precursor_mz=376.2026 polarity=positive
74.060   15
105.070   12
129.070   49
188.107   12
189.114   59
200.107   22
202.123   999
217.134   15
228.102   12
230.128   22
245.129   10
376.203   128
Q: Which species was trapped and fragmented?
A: [M+H]+
Q: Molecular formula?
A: C23H25N3O2
Q: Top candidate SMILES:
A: Cc1ccccc1Cc1noc(CN2CCOC3(CCc4ccccc43)C2)n1
Q: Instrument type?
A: Bruker timsTOF Pro 2
Q: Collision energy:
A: 20 eV
Q: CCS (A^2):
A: 188.9
